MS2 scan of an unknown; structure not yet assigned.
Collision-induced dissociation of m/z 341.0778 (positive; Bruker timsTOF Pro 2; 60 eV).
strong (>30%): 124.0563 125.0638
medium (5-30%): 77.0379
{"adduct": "[M+H]+", "formula": "C15H14F2N2O3S", "groups": "amide; aniline nitrogen; sulfonamide; benzene ring; aryl fluoride", "smiles": "CC(=O)Nc1cc(S(=O)(=O)N(C)c2ccccc2F)ccc1F"}
